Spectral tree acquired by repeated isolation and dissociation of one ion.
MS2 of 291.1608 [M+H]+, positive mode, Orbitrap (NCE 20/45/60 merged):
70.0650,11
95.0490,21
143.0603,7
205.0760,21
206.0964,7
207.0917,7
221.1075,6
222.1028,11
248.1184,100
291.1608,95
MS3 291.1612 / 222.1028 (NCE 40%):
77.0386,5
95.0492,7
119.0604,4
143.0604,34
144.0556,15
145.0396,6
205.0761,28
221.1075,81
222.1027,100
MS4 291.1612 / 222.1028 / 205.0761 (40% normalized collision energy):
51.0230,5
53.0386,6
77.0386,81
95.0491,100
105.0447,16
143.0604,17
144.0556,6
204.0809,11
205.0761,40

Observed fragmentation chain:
C18H19N4+, minus C4H7N gives C14H12N3+, minus H3N gives C14H9N2+
Question: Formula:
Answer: C18H18N4
Question: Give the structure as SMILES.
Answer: c1ccc(-c2nc(N3CCNCC3)nc3ccccc23)cc1
Question: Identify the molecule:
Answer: 4-phenyl-2-(piperazin-1-yl)quinazoline
